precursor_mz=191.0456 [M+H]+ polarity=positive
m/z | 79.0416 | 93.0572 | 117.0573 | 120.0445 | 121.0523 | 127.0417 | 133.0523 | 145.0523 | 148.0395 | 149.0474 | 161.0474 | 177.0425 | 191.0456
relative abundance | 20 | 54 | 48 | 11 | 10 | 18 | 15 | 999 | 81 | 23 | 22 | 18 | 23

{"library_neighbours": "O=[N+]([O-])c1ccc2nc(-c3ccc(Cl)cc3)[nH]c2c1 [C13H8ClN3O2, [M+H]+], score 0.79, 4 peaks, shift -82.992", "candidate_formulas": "C4H9F3N2OS (-2.3 ppm), C9H6N2O3 (+2.5 ppm), C6H7FN2O4 (-3.5 ppm), C7H8F2N2S (+3.7 ppm)", "formula": "C9H6N2O3", "precursor_ion": "C9H7N2O3+", "class": "Nitroquinolines and derivatives", "smiles": "O=[N+]([O-])c1ccc(O)c2ncccc12", "name": "Nitroxoline", "instrument": "Orbitrap ID-X", "collision_energy": "45% (normalized)"}
